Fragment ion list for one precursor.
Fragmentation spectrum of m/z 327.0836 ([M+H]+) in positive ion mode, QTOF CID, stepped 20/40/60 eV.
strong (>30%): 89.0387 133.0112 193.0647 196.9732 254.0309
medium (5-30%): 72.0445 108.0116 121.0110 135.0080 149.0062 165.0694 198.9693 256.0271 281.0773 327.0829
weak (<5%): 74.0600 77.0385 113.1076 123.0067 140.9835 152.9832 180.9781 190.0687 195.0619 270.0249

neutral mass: 326.0759
precursor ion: C14H19N2O3S2+
fragments: 254.0309 C11H12NO2S2+; 196.9732 C8H5O2S2+; 133.0112 C8H5S+
formula: C14H18N2O3S2
rdbe: 7
groups: amide; sulfonamide; benzene ring; thiophene
smiles: CCC(NS(=O)(=O)c1cc2ccccc2s1)C(=O)N(C)C
